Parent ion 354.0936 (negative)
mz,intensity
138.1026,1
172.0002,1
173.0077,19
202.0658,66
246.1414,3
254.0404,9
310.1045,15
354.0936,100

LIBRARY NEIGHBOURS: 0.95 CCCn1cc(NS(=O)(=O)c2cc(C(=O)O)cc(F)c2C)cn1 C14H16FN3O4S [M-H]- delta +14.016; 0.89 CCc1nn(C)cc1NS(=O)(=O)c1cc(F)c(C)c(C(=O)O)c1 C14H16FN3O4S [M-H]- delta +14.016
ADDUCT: [M-H]-
NEUTRAL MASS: 355.1002
FORMULA: C15H18FN3O4S
PRECURSOR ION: C15H17FN3O4S-
FRAGMENTS: 310.1045 C14H17FN3O2S-; 202.0658 C7H12N3O2S-; 173.0077 C7H6FO2S-
SMILES: Cc1c(F)cc(C(=O)O)cc1S(=O)(=O)Nc1cnn(C(C)(C)C)c1
INSTRUMENT: Bruker timsTOF Pro 2
COLLISION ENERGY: 20 eV
CCS: 177.0
